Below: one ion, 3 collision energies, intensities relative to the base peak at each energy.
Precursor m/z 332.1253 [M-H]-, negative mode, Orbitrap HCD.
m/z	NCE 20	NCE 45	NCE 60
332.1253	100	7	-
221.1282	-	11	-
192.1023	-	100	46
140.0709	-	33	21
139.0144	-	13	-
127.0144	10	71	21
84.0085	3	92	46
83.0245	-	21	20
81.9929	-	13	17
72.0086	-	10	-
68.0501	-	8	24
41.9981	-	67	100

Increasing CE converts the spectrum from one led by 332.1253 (C16H18N3O5-) to one led by 41.9981 (CNO-).
Fragments: 221.1282 C12H17N2O2-; 192.1023 C11H14NO2-; 140.0709 C7H10NO2-; 139.0144 C5H3N2O3-; 127.0144 C4H3N2O3-; 84.0085 C3H2NO2-; 83.0245 C3H3N2O-; 81.9929 C3NO2-
Formula: C16H19N3O5
Smiles: O=C(NC1C2CN(C(=O)c3coc(=O)[nH]3)CC21)C1CC2CCC1O2
